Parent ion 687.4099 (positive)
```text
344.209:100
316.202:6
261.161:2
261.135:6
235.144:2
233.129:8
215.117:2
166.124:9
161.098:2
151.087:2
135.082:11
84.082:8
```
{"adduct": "[2M+H]+", "formula": "C18H25N5O2", "fragments": "344.209 C18H26N5O2+, 261.135 C13H17N4O2+, 166.124 C10H16NO+, 135.082 C9H11O+, 84.082 C5H10N+", "diagnostic_ions": "84.082 = tetrahydropyridinium (piperidine type)", "groups": "amide, methoxy, secondary amine, benzene ring, piperidine", "smiles": "COc1ccccc1CCN(C)C(=O)c1cn(C2CCNCC2)nn1", "instrument": "Bruker timsTOF Pro 2", "collision_energy": "stepped 20/40/60 eV", "ccs": "264.3"}
